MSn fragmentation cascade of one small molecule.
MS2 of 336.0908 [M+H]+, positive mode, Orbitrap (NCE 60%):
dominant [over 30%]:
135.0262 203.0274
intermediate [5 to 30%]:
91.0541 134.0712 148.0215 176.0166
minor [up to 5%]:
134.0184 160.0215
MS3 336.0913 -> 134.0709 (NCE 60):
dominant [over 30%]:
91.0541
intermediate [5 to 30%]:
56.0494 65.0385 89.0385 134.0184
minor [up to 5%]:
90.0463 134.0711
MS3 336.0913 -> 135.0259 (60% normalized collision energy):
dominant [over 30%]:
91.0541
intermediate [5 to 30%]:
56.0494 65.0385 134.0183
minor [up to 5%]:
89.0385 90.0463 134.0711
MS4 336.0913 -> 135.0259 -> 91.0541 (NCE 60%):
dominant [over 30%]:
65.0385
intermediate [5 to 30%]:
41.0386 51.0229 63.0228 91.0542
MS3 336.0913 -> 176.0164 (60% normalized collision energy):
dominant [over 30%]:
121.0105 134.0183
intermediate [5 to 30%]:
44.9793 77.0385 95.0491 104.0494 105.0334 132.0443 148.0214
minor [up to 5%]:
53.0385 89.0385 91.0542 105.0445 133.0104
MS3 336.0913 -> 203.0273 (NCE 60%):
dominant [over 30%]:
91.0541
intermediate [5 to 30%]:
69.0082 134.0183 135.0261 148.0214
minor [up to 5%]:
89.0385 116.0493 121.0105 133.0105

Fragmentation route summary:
C17H14N5OS+ -(C10H6N2OS)-> C7H8N3+
C17H14N5OS+ -(C7H7N3)-> C10H7N2OS+
formula: C17H13N5OS
smiles: Cc1cn2nc(C(=O)Nc3nc(-c4ccccc4)cs3)ccc2n1
